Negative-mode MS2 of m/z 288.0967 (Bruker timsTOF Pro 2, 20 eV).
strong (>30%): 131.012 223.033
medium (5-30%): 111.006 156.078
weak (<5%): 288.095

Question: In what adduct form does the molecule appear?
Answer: [M-H]-
Question: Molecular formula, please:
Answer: C12H14F3N3O2
Question: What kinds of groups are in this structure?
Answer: amide, urea, benzene ring, aryl fluoride
Question: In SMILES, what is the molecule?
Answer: c1c(F)c(F)cc(F)c1C(=O)NCCNC(=O)N(C)C
